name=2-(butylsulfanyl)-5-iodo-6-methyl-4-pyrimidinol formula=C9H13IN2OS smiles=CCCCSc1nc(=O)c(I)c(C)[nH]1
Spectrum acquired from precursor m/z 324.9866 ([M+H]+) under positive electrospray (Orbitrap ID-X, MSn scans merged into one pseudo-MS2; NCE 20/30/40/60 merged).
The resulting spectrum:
[324.986,60],[268.924,100],[251.897,22],[209.941,25],[170.876,3],[142.020,6],[114.025,11],[96.998,13],[85.969,8],[83.036,30],[69.987,5],[67.018,14],[59.990,11],[57.070,10],[55.042,16],[54.034,9]
